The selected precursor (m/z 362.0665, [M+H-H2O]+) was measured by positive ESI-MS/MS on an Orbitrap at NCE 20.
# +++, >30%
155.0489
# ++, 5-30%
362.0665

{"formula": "C21H17NO2S2", "groups": "amide; alcohol; benzene ring; thiophene", "smiles": "O=C(NCC(O)(c1ccsc1)c1cccs1)c1cccc2ccccc12"}
